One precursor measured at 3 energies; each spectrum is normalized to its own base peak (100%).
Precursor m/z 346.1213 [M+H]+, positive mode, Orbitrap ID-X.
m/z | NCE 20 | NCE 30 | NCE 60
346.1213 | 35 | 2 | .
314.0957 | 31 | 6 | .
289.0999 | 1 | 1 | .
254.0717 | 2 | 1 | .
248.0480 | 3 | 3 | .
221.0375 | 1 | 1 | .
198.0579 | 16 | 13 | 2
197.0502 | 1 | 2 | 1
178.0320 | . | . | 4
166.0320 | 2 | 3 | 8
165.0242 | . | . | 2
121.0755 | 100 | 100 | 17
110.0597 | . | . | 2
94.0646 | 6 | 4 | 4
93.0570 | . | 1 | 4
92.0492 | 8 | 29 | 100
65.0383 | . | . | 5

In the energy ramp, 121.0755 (C7H9N2+) starts as the base peak and 92.0492 (C6H6N+) ends as it.
Q: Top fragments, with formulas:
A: 314.0957 C16H16N3O2S+, 198.0579 C9H12NO2S+, 121.0755 C7H9N2+, 92.0492 C6H6N+
Q: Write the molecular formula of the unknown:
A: C17H19N3O3S
Q: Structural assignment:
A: COC(=O)c1c(NC(=O)CNCc2cccnc2)sc2c1CCC2
